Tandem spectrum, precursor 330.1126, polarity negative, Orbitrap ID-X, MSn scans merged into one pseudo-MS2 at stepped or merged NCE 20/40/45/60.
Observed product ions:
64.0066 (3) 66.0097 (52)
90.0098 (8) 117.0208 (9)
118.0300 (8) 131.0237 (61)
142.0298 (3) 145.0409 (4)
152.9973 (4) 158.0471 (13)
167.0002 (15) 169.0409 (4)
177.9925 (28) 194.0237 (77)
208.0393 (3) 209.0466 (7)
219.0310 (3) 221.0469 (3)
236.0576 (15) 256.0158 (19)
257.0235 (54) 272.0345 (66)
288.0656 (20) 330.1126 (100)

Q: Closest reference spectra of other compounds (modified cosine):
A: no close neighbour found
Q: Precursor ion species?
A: [M-H]-
Q: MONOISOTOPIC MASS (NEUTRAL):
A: 331.1200
Q: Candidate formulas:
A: C16H18ClN5O (-0.3 ppm), C13H27ClFNOS2 (-2.4 ppm), C21H17NO3 (-2.9 ppm), C14H22NO6P (+4.2 ppm); 30 CHNOPSFCl formulas within 5 ppm
Q: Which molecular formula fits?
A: C16H18ClN5O
Q: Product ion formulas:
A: 272.0345 C12H7ClN5O-; 194.0237 C7H5ClN5-; 131.0237 C5HN5-
Q: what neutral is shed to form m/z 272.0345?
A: C4H10
Q: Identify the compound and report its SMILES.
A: COc1ccc(CNc2nc(Cl)nc3c2ncn3C(C)C)cc1
